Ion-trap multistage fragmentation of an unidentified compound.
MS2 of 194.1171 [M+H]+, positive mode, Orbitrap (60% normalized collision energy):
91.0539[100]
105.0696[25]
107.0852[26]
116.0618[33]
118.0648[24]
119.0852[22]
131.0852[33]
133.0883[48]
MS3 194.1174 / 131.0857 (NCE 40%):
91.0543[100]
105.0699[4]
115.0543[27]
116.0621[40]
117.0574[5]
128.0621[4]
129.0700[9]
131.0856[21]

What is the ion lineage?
C11H16NO2+, minus CH5NO2 gives C10H11+
Formula: C11H15NO2
Smiles: Cc1ccc(CC(N)C(=O)O)cc1C
